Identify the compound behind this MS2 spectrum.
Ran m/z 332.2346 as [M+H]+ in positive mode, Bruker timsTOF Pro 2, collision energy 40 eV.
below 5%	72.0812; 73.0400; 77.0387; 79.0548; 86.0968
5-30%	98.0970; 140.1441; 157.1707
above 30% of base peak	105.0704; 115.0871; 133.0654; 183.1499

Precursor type [M+H]+; M(neutral) = 332.2346 - 1.0073 = 331.2273 Da.
Q: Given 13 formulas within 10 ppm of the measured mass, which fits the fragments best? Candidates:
C16H30FN3O3 +0.6 ppm, 60%
C19H29N3O2 +4.1 ppm, 100%
C16H33N3O2S -6.1 ppm, 60%
C12H26FN9O +8.7 ppm, 70%
Given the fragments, C19H29N3O2 is the most plausible formula (+4.1 ppm; RDBE 7).
Assign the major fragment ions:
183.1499 C10H19N2O+, loss of C9H11NO
140.1441 C9H18N+, loss of C10H12N2O2
133.0654 C9H9O+, loss of C10H21N3O
115.0871 C5H11N2O+, loss of C14H19NO
105.0704 C8H9+, loss of C11H21N3O2
The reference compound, CC(CNC(=O)NC1CCOc2ccccc21)CN1CCCCC1, has the formula C19H29N3O2.
